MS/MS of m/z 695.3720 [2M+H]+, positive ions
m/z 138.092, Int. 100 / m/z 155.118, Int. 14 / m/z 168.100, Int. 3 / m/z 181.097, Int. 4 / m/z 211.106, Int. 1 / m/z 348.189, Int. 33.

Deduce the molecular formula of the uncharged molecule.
C16H24F3N3O2
Formula, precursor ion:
C32H49F6N6O4+
What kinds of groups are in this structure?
lactam, urea, trifluoromethyl
Suggested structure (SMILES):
C(NC(=O)NC12CCCCC1NC(=O)C2)(C1CCCC1)C(F)(F)F
Which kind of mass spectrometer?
Bruker timsTOF Pro 2
Energy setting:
40 eV
CCS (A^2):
251.5
